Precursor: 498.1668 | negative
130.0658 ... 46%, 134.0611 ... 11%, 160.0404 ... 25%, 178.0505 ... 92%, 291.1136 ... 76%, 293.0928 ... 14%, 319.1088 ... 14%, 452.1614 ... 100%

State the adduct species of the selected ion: [M+HCOO]-. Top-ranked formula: C27H23N3O4. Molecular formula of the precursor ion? C28H24N3O6-. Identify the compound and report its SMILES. Cc1ccccc1NC(=O)C1CCc2ccccc2N1C(=O)c1ccc2c(c1)C(=O)N(C)C2=O. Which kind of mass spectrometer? Orbitrap ID-X, MSn scans merged into one pseudo-MS2. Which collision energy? stepped or merged NCE 15/20/40/60.
